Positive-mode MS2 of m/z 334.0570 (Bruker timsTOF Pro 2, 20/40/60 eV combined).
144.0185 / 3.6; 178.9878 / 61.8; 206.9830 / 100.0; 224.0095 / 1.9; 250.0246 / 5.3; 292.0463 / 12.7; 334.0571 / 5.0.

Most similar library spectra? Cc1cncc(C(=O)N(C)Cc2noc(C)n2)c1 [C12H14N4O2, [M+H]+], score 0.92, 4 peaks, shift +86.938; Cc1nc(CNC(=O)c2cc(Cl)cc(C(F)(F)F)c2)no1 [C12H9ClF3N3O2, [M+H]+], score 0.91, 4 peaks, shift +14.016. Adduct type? [M+H]+. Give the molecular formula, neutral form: C13H11ClF3N3O2. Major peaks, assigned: 292.0463 C11H10ClF3N3O+, 250.0246 C10H8ClF3NO+, 206.9830 C8H3ClF3O+, 178.9878 C7H3ClF3+. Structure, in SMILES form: Cc1nc(CN(C)C(=O)c2cc(Cl)cc(C(F)(F)F)c2)no1. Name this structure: 3-chloro-N-methyl-N-[(5-methyl-1,2,4-oxadiazol-3-yl)methyl]-5-(trifluoromethyl)benzamide.
